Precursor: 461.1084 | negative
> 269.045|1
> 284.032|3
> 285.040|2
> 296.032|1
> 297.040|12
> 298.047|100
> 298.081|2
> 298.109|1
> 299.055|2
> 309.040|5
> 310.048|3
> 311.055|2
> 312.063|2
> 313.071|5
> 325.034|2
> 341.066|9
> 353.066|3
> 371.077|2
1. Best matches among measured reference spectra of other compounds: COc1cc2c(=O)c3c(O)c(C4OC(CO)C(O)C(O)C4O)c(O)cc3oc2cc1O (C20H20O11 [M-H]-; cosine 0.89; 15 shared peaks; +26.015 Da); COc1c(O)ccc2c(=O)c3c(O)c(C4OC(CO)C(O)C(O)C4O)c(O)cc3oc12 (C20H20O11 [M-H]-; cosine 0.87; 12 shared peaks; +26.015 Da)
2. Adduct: [M-H]-
3. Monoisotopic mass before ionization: 462.1162
4. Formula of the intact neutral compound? C22H22O11
5. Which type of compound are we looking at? Phenylpropanoids and polyketides > Flavonoids
6. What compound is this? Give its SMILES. COc1cc(-c2cc(=O)c3c(O)c(C4OC(CO)C(O)C(O)C4O)c(O)cc3o2)ccc1O
7. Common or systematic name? Isoscoparin
8. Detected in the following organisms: Isatis tinctoria, Gentiana sino-ornata, Gentiana orbicularis and others
9. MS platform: Orbitrap ID-X
10. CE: NCE 60%
